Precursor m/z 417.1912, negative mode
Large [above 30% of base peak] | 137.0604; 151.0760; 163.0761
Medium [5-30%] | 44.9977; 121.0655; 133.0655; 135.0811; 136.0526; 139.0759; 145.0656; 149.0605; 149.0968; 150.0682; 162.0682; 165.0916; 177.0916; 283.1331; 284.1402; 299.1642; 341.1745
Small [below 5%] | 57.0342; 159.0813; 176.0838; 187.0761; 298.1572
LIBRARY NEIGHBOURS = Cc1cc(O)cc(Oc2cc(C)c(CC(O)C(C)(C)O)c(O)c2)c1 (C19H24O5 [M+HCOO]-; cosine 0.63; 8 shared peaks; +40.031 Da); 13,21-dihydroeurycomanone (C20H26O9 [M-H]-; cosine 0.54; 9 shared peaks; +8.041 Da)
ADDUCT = [M+HCOO]-
NEUTRAL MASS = 372.1937
CANDIDATE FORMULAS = C22H28O5 (-1.8 ppm), C13H22F2N10O (-4.3 ppm), C10H26ClFN10O2 (+4.6 ppm); 33 CHNOPSFCl formulas within 5 ppm
FORMULA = C22H28O5
FRAGMENTS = 163.0761 C10H11O2-, 151.0760 C9H11O2-, 137.0604 C8H9O2-
GROUPS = ketone, alcohol, steroid-type tetracycle
SMILES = CC1CC2C3CCC4=CC(=O)C=CC4(C)C3C(=O)CC2(C)C1(O)C(=O)CO
NAME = meprednisone
INSTRUMENT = Orbitrap ID-X
COLLISION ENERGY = NCE 60%
